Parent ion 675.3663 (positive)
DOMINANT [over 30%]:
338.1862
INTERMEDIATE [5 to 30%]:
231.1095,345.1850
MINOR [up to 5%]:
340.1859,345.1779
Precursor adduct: [2M+H]+
Neutral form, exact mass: 337.1790
Which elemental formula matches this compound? C20H23N3O2
Assign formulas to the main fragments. 338.1862 C20H24N3O2+
Instrument: Bruker timsTOF Pro 2
Energy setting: 20 eV
Collision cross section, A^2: 262.7
